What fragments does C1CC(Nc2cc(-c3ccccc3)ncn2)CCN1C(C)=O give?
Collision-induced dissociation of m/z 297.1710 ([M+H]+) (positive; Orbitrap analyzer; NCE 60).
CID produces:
84.0805		100
172.0870		74
104.0493		29
56.0493		27
145.0759		20
55.0541		20
184.0871		17
69.0445		10
